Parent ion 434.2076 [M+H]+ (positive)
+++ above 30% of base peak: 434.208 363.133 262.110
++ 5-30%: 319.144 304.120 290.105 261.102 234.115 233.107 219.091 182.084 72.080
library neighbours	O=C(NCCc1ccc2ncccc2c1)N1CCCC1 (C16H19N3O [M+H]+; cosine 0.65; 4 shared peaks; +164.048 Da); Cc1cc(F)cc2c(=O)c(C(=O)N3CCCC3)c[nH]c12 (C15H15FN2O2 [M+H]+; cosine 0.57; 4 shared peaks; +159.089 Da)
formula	C25H27N3O4
fragments	363.133 C21H19N2O4+; 319.144 C20H19N2O2+; 304.120 C19H16N2O2+; 290.105 C18H14N2O2+; 262.110 C17H14N2O+; 261.102 C17H13N2O+; 234.115 C16H14N2+; 233.107 C16H13N2+
rdbe	14
class	Alkaloids and derivatives / Camptothecins
groups	lactone; alcohol; secondary amine; benzene ring; pyridine
smiles	CCC1(O)C(=O)OCc2c1cc1n(c2=O)Cc2c-1nc1ccccc1c2CCNC(C)C
name	Belotecan
instrument	Orbitrap ID-X, MSn scans merged into one pseudo-MS2
collision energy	NCE 20/30/40/60 merged
